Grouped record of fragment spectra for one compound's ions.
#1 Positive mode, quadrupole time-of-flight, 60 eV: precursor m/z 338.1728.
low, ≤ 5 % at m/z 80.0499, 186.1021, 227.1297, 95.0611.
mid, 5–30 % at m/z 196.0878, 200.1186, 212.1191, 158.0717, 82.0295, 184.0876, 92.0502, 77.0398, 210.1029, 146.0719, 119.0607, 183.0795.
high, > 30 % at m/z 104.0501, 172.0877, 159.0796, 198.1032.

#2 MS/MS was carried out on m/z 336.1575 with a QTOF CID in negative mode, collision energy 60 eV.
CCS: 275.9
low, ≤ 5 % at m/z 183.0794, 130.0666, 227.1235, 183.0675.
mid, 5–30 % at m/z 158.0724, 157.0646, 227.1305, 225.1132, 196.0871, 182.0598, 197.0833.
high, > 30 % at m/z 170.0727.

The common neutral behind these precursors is 337.1655 from 338.1728 as [M+H]+, 337.1648 from 336.1575 as [M-H]-.
Best-fit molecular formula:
C17H19N7O
Interpreted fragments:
from the [M-H]- precursor, 227.1305 C13H15N4-; 225.1132 C13H13N4-; 196.0871 C12H10N3-; 170.0727 C10H8N3-; 158.0724 C9H8N3-
What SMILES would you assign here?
Cn1nncc1C(=O)N1CCCC(c2nc(-c3ccccc3)n[nH]2)C1
